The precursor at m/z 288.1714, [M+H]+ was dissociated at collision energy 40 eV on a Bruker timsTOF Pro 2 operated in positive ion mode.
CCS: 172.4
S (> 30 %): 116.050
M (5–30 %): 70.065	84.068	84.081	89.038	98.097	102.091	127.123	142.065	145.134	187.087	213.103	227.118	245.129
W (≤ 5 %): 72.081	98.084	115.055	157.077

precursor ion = C16H22N3O2+
formula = C16H21N3O2
groups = amide; alcohol; tertiary amine; nitrile; benzene ring; piperazine
smiles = CC(O)CN1CCN(C(=O)Cc2ccc(C#N)cc2)CC1
name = 4-{2-[4-(2-hydroxypropyl)piperazin-1-yl]-2-oxoethyl}benzonitrile
